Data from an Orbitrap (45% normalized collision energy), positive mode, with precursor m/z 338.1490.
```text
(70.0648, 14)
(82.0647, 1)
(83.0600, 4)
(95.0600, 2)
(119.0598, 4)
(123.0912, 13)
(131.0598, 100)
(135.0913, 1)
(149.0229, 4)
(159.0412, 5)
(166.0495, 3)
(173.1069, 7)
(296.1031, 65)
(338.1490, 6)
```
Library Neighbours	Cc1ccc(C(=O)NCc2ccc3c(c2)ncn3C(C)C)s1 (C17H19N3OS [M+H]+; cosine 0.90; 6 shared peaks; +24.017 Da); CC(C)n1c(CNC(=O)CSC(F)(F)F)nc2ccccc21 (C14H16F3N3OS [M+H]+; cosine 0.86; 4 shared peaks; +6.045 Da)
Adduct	[M+H]+
Neutral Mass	337.1426
Candidate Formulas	C19H19N3O3 (-2.7 ppm), C12H24FN5OS2 (+3.2 ppm), C13H24ClN3O5 (+3.8 ppm); 24 CHNOPSFCl formulas within 5 ppm
Formula	C19H19N3O3
Precursor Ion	C19H20N3O3+
Smiles	c1cc(C(=O)NCc2ccc3c(c2)ncn3C(C)C)cc2c1OCO2
Name	N-{[1-(PROPAN-2-YL)-1H-1,3-BENZODIAZOL-5-YL]METHYL}-2H-1,3-BENZODIOXOLE-5-CARBOXAMIDE
